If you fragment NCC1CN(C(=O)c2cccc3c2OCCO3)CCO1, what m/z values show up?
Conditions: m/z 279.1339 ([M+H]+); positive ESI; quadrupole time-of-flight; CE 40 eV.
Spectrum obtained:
strong (>30%): 163.0394
medium (5-30%): 135.0441 107.0494 107.0129
weak (<5%): 121.0283 79.0538 77.0386
Collision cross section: 161.0
